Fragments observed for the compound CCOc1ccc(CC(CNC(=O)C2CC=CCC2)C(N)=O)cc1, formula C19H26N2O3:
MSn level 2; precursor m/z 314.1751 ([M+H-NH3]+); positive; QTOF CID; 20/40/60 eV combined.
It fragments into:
```
77.0386   100 = C6H5+;
79.0543   140 = C6H7+;
81.0700   314 = C6H9+;
83.0855   25 = C6H11+;
86.0601   27 = C4H8NO+;
103.0546   46 = C8H7+;
105.0704   239 = C8H9+;
107.0495   742 = C7H7O+;
109.0650   29 = C7H9O+;
115.0546   43 = C9H7+;
126.0916   178 = C7H12NO+;
133.0652   325 = C9H9O+;
135.0807   471 = C9H11O+;
138.0919   44 = C8H12NO+;
161.0599   116 = C10H9O2+;
161.0964   40 = C11H13O+;
177.0908   67 = C11H13O2+;
189.0915   999 = C12H13O2+;
206.1177   247 = C12H16NO2+;
314.1744   88 = C19H24NO3+
```
